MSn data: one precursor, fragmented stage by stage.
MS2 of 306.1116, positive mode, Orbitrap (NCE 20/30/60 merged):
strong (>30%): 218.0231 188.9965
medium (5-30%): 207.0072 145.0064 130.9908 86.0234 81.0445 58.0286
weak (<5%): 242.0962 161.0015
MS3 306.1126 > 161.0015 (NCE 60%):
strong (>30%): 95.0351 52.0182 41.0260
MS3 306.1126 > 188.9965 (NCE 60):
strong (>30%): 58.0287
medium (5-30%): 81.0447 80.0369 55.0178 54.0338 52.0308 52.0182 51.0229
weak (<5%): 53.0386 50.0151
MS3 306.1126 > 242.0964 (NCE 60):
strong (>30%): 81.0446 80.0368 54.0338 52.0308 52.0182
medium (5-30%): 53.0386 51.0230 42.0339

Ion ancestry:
C11H20N3O5S+ -(C7H15NO2)-> C4H5N2O3S+
C11H20N3O5S+ -(C6H15NO)-> C5H5N2O4S+
C11H20N3O5S+ -(CH4O3)-> C10H16N3O2S+
Precursor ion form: [M+H]+. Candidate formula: C11H19N3O5S. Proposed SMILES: CC(C)C(C)(O)CNS(=O)(=O)c1cnn(CC(=O)O)c1.
